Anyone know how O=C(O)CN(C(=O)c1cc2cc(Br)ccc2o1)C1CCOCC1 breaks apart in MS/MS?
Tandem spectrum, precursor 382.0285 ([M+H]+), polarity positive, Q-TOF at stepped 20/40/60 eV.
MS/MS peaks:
(85.0656, 15) [C5H9O+]; (166.9492, 29) [C7H4Br+]; (222.9396, 100) [C9H4BrO2+]; (251.9664, 25) [C10H7BrNO2+]; (279.9604, 11) [C11H7BrNO3+]; (297.9721, 51) [C11H9BrNO4+]
CCS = 179.6
